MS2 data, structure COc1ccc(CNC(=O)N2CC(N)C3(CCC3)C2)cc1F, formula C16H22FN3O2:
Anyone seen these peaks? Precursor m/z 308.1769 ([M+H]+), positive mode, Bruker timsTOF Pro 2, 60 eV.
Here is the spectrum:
idx,m/z,Int.,assignment
1,77.038,595,C6H5+
2,79.054,32,C6H7+
3,81.070,55,C6H9+
4,83.029,39,C5H4F+
5,85.039,67,C3H5N2O+
6,91.054,129,C7H7+
7,95.030,50,C6H4F+
8,96.037,284,C6H5F+
9,105.034,284,C7H5O+
10,109.045,132,C7H6F+
11,124.032,112,
12,139.056,1000,C8H8FO+
CCS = 174.0
